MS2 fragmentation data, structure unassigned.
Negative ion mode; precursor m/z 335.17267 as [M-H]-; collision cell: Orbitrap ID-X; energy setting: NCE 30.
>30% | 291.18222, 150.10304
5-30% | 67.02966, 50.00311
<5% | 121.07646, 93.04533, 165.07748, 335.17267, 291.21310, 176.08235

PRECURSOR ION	C16H23N4O4-
FRAGMENTS	291.18222 C15H23N4O2-, 150.10304 C8H12N3-, 67.02966 C3H3N2-
FORMULA	C16H24N4O4
RDBE	7
GROUPS	carboxylic acid; urea; piperidine; morpholine; pyrazole
SMILES	CC1CN(C(=O)N2CCC(n3ccc(C(=O)O)n3)CC2)CC(C)O1
